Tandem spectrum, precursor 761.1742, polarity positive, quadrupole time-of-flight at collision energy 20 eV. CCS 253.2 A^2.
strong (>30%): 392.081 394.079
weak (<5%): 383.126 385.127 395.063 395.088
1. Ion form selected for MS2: [2M+Na]+
2. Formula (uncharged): C16H20ClN3O3S
